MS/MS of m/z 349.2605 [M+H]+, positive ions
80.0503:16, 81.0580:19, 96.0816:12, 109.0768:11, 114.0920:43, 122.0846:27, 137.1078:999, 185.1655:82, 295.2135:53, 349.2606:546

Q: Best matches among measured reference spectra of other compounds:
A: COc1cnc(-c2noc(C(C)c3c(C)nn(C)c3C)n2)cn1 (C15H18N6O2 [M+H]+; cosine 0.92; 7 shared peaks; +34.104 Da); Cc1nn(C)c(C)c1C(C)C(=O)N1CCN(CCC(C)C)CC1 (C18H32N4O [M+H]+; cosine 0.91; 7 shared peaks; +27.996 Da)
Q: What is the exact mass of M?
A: 348.2525
Q: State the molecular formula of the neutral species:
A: C19H32N4O2
Q: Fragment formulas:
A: 295.2135 C15H27N4O2+; 185.1655 C10H21N2O+; 137.1078 C8H13N2+; 114.0920 C6H12NO+
Q: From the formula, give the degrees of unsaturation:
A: 6
Q: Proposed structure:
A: C(C1CN(C)CCO1)N(CC1CC1)C(=O)C(C)c1c(C)nn(C)c1C
Q: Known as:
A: N-(cyclopropylmethyl)-N-[(4-methylmorpholin-2-yl)methyl]-2-(1,3,5-trimethyl-1H-pyrazol-4-yl)propanamide
Q: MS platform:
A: Bruker timsTOF Pro 2
Q: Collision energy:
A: stepped 20/40/60 eV
Q: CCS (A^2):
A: 182.7
